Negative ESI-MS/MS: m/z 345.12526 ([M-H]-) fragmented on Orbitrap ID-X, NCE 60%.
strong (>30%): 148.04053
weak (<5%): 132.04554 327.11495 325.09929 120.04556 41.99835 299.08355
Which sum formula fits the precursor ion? C21H17N2O3-
What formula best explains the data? C21H18N2O3
Calculate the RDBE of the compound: 14
Connectivity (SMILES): Cc1cccc(O)c1NC(=O)c1cncc(-c2ccc3c(c2)CCO3)c1
